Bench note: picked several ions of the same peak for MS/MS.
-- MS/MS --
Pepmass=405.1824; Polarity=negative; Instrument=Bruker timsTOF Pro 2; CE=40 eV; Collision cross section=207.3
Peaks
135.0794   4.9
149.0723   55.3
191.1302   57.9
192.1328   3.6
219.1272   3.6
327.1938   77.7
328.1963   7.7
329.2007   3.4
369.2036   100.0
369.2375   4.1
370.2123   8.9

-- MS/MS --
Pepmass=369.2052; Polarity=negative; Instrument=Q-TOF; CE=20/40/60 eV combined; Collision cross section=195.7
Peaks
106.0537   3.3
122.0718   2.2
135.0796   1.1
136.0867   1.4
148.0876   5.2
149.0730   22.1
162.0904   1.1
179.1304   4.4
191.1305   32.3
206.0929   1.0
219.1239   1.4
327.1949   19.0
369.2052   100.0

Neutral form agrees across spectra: 370.2130 from 405.1824 as [M+Cl]-; 370.2125 from 369.2052 as [M-H]-.
{"formula": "C19H26N6O2", "fragments": "from the [M-H]- precursor, 327.1949 C17H23N6O-, 191.1305 C10H15N4-, 179.1304 C9H15N4-, 149.0730 C8H9N2O-, 148.0876 C8H10N3-", "smiles": "CCc1nc(C2CCN(CC(=O)Nc3ccc(NC(C)=O)cc3)CC2)n[nH]1"}
